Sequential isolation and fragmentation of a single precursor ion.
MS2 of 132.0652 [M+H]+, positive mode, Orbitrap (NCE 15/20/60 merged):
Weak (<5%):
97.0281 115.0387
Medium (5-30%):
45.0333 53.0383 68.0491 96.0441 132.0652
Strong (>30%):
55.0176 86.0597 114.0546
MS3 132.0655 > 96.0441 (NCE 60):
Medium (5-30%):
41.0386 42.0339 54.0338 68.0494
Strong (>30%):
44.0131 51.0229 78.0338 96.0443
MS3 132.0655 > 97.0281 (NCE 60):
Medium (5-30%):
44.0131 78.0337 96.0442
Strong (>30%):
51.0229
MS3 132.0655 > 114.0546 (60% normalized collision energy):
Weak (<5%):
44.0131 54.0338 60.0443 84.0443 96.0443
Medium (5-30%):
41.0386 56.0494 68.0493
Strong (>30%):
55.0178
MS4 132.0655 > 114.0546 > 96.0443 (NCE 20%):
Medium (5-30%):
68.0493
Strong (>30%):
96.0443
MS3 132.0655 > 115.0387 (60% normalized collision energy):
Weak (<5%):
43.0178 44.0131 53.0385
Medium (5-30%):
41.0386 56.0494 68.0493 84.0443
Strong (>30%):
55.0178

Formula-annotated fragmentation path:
C5H10NO3+ -(H4O2)-> C5H6NO+
C5H10NO3+ -(H5NO)-> C5H5O2+
C5H10NO3+ -(H2O)-> C5H8NO2+ -(H2O)-> C5H6NO+
C5H10NO3+ -(H3N)-> C5H7O3+
{"formula": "C5H9NO3", "class": "Carboxylic acids and derivatives / Amino acids, peptides, and analogues", "np_class": "Amino acids and Peptides; Small peptides; Aminoacids", "smiles": "NCC(=O)CCC(=O)O", "name": "5-Aminolevulinic acid", "reported_from": "Phaseolus vulgaris, Homo sapiens, Escherichia coli"}
